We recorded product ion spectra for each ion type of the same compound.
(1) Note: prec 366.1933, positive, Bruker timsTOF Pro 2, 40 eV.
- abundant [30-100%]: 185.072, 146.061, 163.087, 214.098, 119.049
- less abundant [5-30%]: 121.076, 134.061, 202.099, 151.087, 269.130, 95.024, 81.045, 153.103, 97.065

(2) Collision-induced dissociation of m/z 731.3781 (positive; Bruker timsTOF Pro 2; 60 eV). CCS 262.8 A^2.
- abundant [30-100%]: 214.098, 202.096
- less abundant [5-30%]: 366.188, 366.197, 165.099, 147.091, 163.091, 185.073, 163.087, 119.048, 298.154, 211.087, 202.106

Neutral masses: 365.1860 from 366.1933 as [M+H]+, 365.1854 from 731.3781 as [2M+H]+.
Chemical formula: C20H23N5O2
Top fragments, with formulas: from the [M+H]+ precursor, 214.098 C12H12N3O+, 185.072 C11H9N2O+, 163.087 C9H11N2O+, 146.061 C9H8NO+, 119.049 C8H7O+
In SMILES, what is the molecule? O=C(NCC1CCCOC1c1cn[nH]c1)c1cccc(Cn2ccnc2)c1
Assigned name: rac-3-[(1H-imidazol-1-yl)methyl]-N-{[(2R,3S)-2-(1H-pyrazol-4-yl)oxan-3-yl]methyl}benzamide
